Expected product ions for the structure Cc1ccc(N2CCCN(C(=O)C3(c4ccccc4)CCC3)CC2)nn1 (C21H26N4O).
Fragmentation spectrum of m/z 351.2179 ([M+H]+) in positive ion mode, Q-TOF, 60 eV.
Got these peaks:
strong (>30%): 91.0544 103.0545 131.0863
medium (5-30%): 77.0389 115.0550 116.0622 122.0717 129.0701 136.0877 150.1030
weak (<5%): 95.0607 110.0713
Collision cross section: 176.5
